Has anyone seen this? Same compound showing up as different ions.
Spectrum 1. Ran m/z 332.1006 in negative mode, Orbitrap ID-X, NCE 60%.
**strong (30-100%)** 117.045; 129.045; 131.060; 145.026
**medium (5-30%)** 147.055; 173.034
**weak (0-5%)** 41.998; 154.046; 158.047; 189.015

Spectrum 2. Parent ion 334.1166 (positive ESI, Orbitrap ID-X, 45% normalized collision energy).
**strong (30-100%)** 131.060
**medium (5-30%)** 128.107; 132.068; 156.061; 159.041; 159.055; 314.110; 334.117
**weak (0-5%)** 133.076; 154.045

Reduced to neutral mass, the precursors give 333.1079 from 332.1006 as [M-H]-, 333.1093 from 334.1166 as [M+H]+.
Formula: C17H14F3N3O
Fragments: from the [M-H]- precursor, 145.026 C7H4F3-, 131.060 C8H7N2-, 129.045 C8H5N2-, 117.045 C7H5N2-, 41.998 CNO-
Name: 2-{1H-PYRROLO[2,3-B]PYRIDIN-3-YL}-N-{[4-(TRIFLUOROMETHYL)PHENYL]METHYL}ACETAMIDE
Smiles: O=C(Cc1c[nH]c2ncccc12)NCc1ccc(C(F)(F)F)cc1
